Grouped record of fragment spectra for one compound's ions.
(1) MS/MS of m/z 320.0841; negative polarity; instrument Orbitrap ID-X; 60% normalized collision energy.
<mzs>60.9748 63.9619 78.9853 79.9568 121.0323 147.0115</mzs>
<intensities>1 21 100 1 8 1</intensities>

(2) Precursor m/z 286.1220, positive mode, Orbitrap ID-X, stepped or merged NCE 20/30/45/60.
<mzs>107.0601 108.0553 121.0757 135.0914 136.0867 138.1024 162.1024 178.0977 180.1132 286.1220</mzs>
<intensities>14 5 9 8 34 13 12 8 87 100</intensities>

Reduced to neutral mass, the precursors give 285.1147 from 320.0841 as [M+Cl]-; 285.1147 from 286.1220 as [M+H]+.
FORMULA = C12H19N3O3S
FRAGMENTS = from the [M+Cl]- precursor, 121.0323 C4H9O2S-, 78.9853 CH3O2S-, 63.9619 O2S-
SMILES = CC(C)S(=O)(=O)CC(=O)Nc1c2c(nn1C)CCC2
